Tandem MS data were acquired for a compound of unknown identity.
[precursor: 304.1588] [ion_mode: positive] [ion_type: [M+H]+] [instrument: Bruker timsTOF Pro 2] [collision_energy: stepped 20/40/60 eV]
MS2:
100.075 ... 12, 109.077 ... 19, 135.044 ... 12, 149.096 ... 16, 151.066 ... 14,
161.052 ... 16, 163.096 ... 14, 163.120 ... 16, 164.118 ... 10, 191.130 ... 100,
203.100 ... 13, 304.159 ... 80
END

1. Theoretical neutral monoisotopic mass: 303.1518
2. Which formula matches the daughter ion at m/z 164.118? C9H14N3+
3. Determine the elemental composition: C15H21N5S
4. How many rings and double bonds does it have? 8
5. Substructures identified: secondary amine, aniline nitrogen, pyrrolidine, thiophene, pyrimidine
6. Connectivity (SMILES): CNc1cc(N2CCCC2CNCc2ccsc2)ncn1
7. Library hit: N-methyl-6-[2-({[(thiophen-3-yl)methyl]amino}methyl)pyrrolidin-1-yl]pyrimidin-4-amine
